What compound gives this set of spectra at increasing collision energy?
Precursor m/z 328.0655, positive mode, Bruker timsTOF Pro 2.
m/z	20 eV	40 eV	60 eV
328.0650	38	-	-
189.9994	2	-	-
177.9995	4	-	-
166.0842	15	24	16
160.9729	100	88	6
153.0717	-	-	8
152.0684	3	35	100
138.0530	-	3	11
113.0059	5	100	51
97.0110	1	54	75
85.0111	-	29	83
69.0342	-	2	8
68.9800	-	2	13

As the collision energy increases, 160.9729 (C5H5O2S2+) gives way to 152.0684 (C6H9F3N+) as the dominant ion.
1. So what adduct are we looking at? [M+H]+
2. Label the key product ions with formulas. 166.0842 C7H11F3N+, 160.9729 C5H5O2S2+, 152.0684 C6H9F3N+, 138.0530 C5H7F3N+, 97.0110 C5H5S+, 85.0111 C4H5S+
3. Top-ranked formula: C12H16F3NO2S2
4. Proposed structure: Cc1csc(S(=O)(=O)N2CC(C(F)(F)F)CCC2C)c1
